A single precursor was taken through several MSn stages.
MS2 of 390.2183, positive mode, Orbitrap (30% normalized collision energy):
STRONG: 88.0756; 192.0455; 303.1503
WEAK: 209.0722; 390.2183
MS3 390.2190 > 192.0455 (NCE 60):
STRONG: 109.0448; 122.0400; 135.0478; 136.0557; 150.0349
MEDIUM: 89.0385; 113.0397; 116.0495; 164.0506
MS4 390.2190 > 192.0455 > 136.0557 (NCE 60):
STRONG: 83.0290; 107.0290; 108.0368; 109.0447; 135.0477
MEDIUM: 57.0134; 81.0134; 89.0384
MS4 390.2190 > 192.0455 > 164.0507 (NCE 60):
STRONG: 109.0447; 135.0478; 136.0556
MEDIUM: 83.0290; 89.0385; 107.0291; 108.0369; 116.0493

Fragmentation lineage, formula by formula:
C21H29FN3O3+ -(C11H22N2O)-> C10H7FNO2+ -(C2O2)-> C8H7FN+
C21H29FN3O3+ -(C11H22N2O)-> C10H7FNO2+ -(CO)-> C9H7FNO+
Q: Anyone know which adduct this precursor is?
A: [M+H]+
Q: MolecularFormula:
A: C21H28FN3O3
Q: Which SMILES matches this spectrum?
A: O=C1CCc2cc(C(=O)NCC3(N4CCOCC4)CCCCC3)c(F)cc2N1
